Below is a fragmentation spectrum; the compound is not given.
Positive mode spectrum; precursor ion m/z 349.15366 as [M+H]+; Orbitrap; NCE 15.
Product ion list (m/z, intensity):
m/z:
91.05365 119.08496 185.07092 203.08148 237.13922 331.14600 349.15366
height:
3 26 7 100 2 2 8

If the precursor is [M+H]+, then M = 349.15366 - 1.0073 = 348.1464 Da.
The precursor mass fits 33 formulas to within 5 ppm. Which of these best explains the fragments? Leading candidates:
C15H21N6O2P +0.1 ppm, 99%
C16H21ClN6O -0.4 ppm, 99%
C17H24F3O2P -0.6 ppm, 99%
C14H17FN8O2 +1.5 ppm, 99%
C21H20N2O3 -2.9 ppm, 99%
Result: C21H20N2O3 (-2.9 ppm, RDBE 13). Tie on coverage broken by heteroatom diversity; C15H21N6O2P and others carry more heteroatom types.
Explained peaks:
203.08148 C11H11N2O2+, loss of C10H10O
185.07092 C11H9N2O+, loss of C10H12O2
119.08496 C9H11+, loss of C12H10N2O3
91.05365 C7H7+, loss of C14H14N2O3; benzyl/tropylium
Fragment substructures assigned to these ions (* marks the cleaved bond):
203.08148 *Nc1ccccc1NC(=O)c1ccco1
119.08496 *C(CC)c1ccccc1
91.05365 *C(*)c1ccccc1
The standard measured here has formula C21H20N2O3 and structure c1ccc(C(=O)Nc2ccccc2NC(=O)C(CC)c2ccccc2)o1.
Isomers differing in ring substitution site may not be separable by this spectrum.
